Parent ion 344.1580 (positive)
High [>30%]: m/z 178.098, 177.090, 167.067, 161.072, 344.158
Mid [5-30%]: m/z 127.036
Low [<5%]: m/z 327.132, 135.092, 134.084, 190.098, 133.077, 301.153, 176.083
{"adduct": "[M+H]+", "candidate_formulas": "C19H19F2N3O (+3.2 ppm), C15H26N3O2PS (+7.0 ppm), C12H16F3N9 (+7.7 ppm), C11H27ClN5O3P (-9.6 ppm); 49 CHNOPSFCl formulas within 10 ppm", "formula": "C19H19F2N3O", "smiles": "C1C(Nc2ccc3c(c2)N(C(N)=O)CC3)CC1c1cc(F)cc(F)c1", "name": "6-{[3-(3,5-difluorophenyl)cyclobutyl]amino}-2,3-dihydro-1H-indole-1-carboxamide", "instrument": "Bruker timsTOF Pro 2", "collision_energy": "20 eV", "ccs": "187.8"}
